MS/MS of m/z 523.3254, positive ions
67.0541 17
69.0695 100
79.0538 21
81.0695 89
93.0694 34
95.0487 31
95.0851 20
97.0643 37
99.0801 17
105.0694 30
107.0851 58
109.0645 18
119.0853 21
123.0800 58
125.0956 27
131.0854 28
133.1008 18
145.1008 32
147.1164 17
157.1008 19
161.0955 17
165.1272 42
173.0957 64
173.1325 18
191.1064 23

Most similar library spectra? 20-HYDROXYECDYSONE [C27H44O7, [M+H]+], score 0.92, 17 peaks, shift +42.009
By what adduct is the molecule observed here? [M+H]+
What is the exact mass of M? 522.3193
What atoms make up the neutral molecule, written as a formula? C29H46O8
How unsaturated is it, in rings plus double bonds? 7
Chemical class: Lipids and lipid-like molecules > Steroids and steroid derivatives
Propose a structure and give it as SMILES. C(C)(=O)OC1CC2(C)C(CC1O)C(=O)C=C1C2CCC2(C)C(C(C)(O)C(O)CCC(C)(C)O)CCC12O
Record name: 2-O-Acetyl-20-hydroxyecdysone
Biological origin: Rhaponticum carthamoides
Instrument: Orbitrap ID-X
CE: NCE 60
